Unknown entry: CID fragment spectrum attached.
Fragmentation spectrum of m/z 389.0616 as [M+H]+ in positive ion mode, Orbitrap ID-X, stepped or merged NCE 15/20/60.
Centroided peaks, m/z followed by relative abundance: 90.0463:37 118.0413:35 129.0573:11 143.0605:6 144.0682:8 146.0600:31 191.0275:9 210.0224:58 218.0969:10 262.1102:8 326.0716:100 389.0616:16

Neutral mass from [M+H]+: 389.0616 - 1.0073 = 388.0543 Da.
The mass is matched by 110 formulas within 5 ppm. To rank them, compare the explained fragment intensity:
C12H17N6O3PS2 +0.5 ppm, 100%
C18H16N2O4S2 -2.1 ppm, 100%
C8H20ClF2N4O5PS -1.4 ppm, 97%
C13H17ClN6O2S2 +0.1 ppm, 94%
C19H9FN6OS +0.2 ppm, 94%
Parsimony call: C18H16N2O4S2 (-2.1 ppm, RDBE 12) beats C12H17N6O3PS2, which covers the fragments equally but needs more heteroatom kinds.
The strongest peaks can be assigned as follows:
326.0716 C17H14N2O3S+, loss of CH3OS
191.0275 C9H7N2OS+, loss of C9H10O3S
129.0573 C9H7N+, loss of C9H10NO4S2
118.0413 C8H6O+, loss of C10H11N2O3S2
90.0463 C7H6+, loss of C11H11N2O4S2
With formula C18H16N2O4S2, the structure that explains the spectrum is c12cccnc1cccc2S(=O)(=O)NC(=O)c1cccc(C[S+](C)[O-])c1.
